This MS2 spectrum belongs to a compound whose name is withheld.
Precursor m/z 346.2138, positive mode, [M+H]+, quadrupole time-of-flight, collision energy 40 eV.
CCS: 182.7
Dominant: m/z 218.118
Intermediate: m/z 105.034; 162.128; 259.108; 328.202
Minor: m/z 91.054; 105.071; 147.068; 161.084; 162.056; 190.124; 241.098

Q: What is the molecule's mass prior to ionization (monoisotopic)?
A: 345.2052
Q: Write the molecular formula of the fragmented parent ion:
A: C19H28N3O3+
Q: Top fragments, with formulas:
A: 328.202 C19H26N3O2+; 218.118 C13H16NO2+; 105.034 C7H5O+
Q: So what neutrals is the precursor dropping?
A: H2O (water) to 328.202
Q: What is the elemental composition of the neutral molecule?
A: C19H27N3O3
Q: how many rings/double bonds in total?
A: 8
Q: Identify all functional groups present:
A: amide, lactam, benzene ring
Q: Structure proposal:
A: CCCN(CC)C(=O)c1ccc(C(=O)NCC2CCCC(=O)N2)cc1
